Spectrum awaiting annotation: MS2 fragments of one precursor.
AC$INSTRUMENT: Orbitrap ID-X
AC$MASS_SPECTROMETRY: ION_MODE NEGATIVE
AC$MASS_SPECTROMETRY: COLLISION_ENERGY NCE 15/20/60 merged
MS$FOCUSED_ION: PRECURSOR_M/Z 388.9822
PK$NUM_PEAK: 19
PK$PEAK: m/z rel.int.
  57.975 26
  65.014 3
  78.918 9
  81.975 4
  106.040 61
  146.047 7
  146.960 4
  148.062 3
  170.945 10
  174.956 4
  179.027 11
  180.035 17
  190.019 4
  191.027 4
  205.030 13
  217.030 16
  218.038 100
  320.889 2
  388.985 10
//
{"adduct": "[M-H]-", "formula": "C14H11BrN6OS", "smiles": "n1[nH]c(C)cc1-c1nnc2sc(COc3ccc(Br)cc3)nn12"}
